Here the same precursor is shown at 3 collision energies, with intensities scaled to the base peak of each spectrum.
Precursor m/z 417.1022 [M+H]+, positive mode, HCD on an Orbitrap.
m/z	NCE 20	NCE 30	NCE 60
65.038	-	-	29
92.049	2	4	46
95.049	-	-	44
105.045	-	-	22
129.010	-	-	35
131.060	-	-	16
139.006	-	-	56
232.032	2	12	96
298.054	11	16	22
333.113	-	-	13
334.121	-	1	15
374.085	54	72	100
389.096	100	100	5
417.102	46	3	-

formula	C22H14ClFN6
smiles	c1(-c2ccccc2F)c(-c2nnnn2-c2ccccc2)cnn1-c1cccc(Cl)c1
name	5-[1-(3-chlorophenyl)-5-(2-fluorophenyl)-1H-pyrazol-4-yl]-1-phenyl-1H-tetraazole
